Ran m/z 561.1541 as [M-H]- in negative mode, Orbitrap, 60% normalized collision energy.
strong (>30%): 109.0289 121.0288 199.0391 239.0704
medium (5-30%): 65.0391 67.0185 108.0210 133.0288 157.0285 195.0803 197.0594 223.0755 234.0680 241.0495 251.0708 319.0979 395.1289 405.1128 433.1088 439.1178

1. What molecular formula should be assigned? C34H26O8
2. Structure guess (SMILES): CC1=CC2c3c(O)cc(-c4cc5ccc(O)cc5o4)cc3OC3(c4ccc(O)cc4O)Oc4cc(O)ccc4C(C1)C23
3. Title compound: Albanol A
4. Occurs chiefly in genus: Morus
